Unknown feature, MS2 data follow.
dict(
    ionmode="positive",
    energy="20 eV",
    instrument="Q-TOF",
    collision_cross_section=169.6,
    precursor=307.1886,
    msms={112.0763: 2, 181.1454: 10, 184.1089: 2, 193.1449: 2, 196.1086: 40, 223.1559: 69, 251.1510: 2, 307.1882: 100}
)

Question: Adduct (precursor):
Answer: [M+H]+
Question: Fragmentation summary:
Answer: 223.1559 C11H19N4O+; 196.1086 C9H14N3O2+; 181.1454 C9H17N4+
Question: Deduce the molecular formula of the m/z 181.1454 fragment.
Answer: C9H17N4+
Question: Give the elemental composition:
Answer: C14H22N6O2
Question: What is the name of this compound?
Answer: (2R,6R)-2-methyl-6-(5-methyl-1,3,4-oxadiazol-2-yl)-4-{[5-(propan-2-yl)-1H-1,2,4-triazol-3-yl]methyl}morpholine
Question: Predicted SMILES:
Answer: Cc1nnc(C2CN(Cc3n[nH]c(C(C)C)n3)CC(C)O2)o1
